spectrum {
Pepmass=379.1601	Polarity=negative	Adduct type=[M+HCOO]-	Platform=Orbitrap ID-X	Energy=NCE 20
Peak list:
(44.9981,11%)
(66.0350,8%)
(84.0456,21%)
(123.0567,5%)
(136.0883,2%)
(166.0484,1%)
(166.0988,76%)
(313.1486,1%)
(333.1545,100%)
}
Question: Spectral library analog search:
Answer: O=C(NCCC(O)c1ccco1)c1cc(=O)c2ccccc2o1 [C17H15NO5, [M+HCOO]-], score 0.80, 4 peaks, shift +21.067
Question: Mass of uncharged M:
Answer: 334.1617
Question: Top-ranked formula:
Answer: C14H21F3N4O2
Question: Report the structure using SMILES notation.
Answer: CC(C)C(NC(=O)N1CCOC(c2ccnn2C)C1)C(F)(F)F
Question: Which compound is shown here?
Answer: 2-(1-methyl-1H-pyrazol-5-yl)-N-[(2S)-1,1,1-trifluoro-3-methylbutan-2-yl]morpholine-4-carboxamide
